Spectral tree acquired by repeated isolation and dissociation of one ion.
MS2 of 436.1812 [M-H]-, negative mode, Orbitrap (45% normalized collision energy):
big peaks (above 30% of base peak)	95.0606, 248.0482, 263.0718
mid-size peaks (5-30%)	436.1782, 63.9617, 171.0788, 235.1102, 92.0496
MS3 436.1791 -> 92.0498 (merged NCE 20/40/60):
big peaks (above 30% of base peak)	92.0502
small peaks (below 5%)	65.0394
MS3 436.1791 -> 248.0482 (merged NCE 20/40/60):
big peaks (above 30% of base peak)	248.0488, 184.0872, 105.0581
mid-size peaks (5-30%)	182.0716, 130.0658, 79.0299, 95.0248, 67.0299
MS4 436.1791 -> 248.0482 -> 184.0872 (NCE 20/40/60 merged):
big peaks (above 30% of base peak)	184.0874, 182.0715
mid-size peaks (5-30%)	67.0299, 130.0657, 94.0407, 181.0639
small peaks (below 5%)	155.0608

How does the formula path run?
C23H26N5O2S- -(C17H20N4O2S)-> C6H6N-
Question: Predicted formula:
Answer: C23H27N5O2S
Question: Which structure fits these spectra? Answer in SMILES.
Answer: CCCn1c(CCc2cccc(NS(=O)(=O)c3cnn(CC)c3)c2)nc2ccccc21
Question: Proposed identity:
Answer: 1-ETHYL-N-{3-[2-(1-PROPYL-1H-1,3-BENZODIAZOL-2-YL)ETHYL]PHENYL}-1H-PYRAZOLE-4-SULFONAMIDE
